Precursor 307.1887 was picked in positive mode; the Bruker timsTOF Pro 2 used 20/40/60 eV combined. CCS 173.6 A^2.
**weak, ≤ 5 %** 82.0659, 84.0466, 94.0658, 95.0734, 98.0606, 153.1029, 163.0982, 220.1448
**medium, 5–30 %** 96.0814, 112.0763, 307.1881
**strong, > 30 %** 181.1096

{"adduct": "[M+H]+", "neutral_mass": "306.1804", "formula": "C14H22N6O2", "smiles": "CC(C)(C)c1nc(CN2CCC(O)(Cn3ccnn3)C2)no1"}
